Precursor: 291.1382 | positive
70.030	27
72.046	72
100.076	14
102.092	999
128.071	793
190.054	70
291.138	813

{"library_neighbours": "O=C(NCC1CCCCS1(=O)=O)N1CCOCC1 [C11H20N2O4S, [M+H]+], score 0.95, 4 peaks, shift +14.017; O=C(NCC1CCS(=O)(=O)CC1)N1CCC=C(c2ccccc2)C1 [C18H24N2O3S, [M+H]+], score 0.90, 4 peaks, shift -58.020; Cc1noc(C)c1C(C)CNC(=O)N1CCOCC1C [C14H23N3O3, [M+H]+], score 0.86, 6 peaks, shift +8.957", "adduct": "[M+H]+", "formula": "C12H22N2O4S", "precursor_ion": "C12H23N2O4S+", "groups": "sulfone; urea; morpholine", "smiles": "CC1COCCN1C(=O)NCC1CCCCS1(=O)=O", "instrument": "Bruker timsTOF Pro 2", "collision_energy": "20 eV"}
